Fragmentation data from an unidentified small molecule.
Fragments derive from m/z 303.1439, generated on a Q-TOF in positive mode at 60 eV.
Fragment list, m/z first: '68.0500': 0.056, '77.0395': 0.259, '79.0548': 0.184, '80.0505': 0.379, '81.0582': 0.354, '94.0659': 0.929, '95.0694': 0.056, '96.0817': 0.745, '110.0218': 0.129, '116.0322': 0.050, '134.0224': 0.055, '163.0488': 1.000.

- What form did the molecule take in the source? [M+H]+
- What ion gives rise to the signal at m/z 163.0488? C6H6F3N2+
- Neutral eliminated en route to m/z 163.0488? C7H12N2O
- Which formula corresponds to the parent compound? C13H17F3N4O
- Notes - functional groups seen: amide, secondary amine, pyrrolidine, pyrazole, trifluoromethyl
- Structure, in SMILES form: Cn1nc(C(F)(F)F)cc1CNC(=O)C12CCC1CNC2
